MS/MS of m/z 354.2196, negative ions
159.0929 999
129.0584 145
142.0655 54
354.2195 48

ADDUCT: [M-H]-
FORMULA: C21H29N3O2
SMILES: C1CC2(CCO1)CCC(NC(=O)NCCc1cccc3[nH]ccc13)CC2
NAME: 3-[2-(1H-indol-4-yl)ethyl]-1-{3-oxaspiro[5.5]undecan-9-yl}urea
INSTRUMENT: Bruker timsTOF Pro 2
COLLISION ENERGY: 40 eV
CCS: 182.7
